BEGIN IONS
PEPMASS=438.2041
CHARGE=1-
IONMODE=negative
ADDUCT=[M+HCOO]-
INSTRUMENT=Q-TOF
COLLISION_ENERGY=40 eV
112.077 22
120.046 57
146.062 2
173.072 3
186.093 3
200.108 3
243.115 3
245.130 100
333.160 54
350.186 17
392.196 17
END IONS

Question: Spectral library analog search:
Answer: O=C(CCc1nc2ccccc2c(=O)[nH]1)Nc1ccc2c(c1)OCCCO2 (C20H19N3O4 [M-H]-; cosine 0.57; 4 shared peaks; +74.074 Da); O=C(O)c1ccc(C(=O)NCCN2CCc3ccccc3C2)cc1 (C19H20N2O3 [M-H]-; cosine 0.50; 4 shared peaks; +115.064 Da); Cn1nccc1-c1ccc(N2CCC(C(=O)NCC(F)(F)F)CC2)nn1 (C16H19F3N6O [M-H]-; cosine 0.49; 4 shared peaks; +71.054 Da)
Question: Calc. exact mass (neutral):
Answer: 393.2052
Question: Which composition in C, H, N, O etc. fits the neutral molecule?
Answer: C23H27N3O3
Question: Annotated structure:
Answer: CC(=O)NC(CC(=O)NC1CCN(C(=O)c2ccccc2)CC1)c1ccccc1
Question: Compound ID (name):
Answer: N-(1-benzoylpiperidin-4-yl)-3-acetamido-3-phenylpropanamide
